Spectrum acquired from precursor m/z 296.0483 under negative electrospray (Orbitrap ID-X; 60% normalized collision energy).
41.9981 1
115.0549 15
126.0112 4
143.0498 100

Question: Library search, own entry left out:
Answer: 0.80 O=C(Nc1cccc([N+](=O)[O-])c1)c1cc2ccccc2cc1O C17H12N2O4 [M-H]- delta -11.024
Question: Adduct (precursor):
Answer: [M-H]-
Question: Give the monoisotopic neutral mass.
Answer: 297.0557
Question: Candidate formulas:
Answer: C17H12ClNO2 (-0.3 ppm), C10H11F4N3OS (-1.1 ppm), C7H10ClF2N7O2 (+1.1 ppm), C10H12ClN7S (-2.6 ppm); 24 CHNOPSFCl formulas within 5 ppm
Question: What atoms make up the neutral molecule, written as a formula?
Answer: C17H12ClNO2
Question: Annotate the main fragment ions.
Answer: 143.0498 C10H7O-; 126.0112 C6H5ClN-; 115.0549 C9H7-
Question: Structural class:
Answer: Naphthalenes / Naphthalenecarboxylic acids and derivatives
Question: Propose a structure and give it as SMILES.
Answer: c1cc(Cl)ccc1NC(=O)c1cc2ccccc2cc1O
